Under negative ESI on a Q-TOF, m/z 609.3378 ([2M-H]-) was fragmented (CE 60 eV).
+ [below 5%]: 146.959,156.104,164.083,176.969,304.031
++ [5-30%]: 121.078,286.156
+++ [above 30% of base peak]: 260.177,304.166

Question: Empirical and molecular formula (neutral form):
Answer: C16H23N3O3
Question: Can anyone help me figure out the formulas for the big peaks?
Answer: 304.166 C16H22N3O3-, 286.156 C16H20N3O2-, 260.177 C15H22N3O-
Question: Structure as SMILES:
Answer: O=C(O)CCC1CCCN(C(=O)c2n[nH]c3c2CCCC3)C1
Question: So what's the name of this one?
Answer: 3-[1-(4,5,6,7-tetrahydro-1H-indazole-3-carbonyl)piperidin-3-yl]propanoic acid
